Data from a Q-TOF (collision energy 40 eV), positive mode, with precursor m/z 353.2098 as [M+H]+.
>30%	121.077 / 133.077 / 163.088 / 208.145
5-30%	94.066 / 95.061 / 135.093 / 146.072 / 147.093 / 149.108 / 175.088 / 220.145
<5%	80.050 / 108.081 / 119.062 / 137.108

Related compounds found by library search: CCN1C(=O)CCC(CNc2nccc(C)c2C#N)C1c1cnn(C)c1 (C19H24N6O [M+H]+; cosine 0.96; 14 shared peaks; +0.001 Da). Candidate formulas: C18H37ClS2 (0.0 ppm), C21H30F2S (-3.1 ppm), C19H24N6O (+3.9 ppm); 35 CHNOPSFCl formulas within 10 ppm. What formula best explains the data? C19H24N6O. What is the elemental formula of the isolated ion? C19H25N6O+. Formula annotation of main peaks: 208.145 C11H18N3O+, 163.088 C9H11N2O+, 146.072 C8H8N3+, 133.077 C8H9N2+, 121.077 C7H9N2+. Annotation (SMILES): CCN1C(=O)CCC(CNc2nc(C)ccc2C#N)C1c1cnn(C)c1.
